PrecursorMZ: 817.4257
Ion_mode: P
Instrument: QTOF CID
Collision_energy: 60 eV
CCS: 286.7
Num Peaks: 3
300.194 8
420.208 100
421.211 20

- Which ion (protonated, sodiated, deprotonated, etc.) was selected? [2M+Na]+
- Which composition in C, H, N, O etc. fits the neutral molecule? C20H29F2N3O3
